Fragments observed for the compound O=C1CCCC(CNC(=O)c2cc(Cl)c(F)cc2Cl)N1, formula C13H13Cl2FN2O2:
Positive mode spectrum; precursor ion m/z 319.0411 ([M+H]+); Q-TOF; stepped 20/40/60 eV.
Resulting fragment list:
Large (over 30%): 162.952 [C6H2Cl2F+]; 190.948 [C7H2Cl2FO+]; 301.031 [C13H12Cl2FN2O+]. Medium (5 to 30%): 112.076 [C6H10NO+]; 319.041 [C13H14Cl2FN2O2+]. Small (up to 5%): 127.983 [C6H2ClF+]; 142.945 [C6HCl2+]; 265.055 [C13H11ClFN2O+].
Collision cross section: 171.5
